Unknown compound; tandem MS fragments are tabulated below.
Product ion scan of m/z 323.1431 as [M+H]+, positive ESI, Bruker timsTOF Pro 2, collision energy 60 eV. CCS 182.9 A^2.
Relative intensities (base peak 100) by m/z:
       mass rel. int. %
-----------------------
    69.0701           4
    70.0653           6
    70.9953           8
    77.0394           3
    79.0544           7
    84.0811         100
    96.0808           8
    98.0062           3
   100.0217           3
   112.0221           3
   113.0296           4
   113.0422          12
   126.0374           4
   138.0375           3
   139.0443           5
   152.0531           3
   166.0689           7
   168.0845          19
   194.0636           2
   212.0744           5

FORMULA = C16H22N2O3S
SMILES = Cc1nc(C2CCCC2)sc1C(=O)OCC(=O)N1CCCC1
